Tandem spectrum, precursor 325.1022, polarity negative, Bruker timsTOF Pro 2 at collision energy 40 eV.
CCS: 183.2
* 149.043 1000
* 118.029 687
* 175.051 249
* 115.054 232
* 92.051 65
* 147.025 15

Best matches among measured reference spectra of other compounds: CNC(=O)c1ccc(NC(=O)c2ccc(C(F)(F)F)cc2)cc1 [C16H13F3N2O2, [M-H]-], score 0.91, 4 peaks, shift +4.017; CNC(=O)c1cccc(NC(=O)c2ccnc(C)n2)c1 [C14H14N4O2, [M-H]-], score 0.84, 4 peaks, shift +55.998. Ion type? [M-H]-. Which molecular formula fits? C18H18N2O2S. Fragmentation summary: 175.051 C9H7N2O2-; 149.043 C9H9S-; 118.029 C7H4NO-; 115.054 C9H7-; 92.051 C6H6N-. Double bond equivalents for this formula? 11. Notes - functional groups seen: amide, thioether, benzene ring. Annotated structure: CNC(=O)c1cccc(NC(=O)C2SCCc3ccccc32)c1.
